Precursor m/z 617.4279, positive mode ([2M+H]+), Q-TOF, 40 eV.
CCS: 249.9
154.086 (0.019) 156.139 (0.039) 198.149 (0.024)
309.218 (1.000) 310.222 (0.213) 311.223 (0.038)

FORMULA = C17H28N2O3
FRAGMENTS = 309.218 C17H29N2O3+, 156.139 C9H18NO+
RDBE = 5
SMILES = CC1(C)C(NC(=O)CC2CCCCC(=O)N2)C2CCCOC21
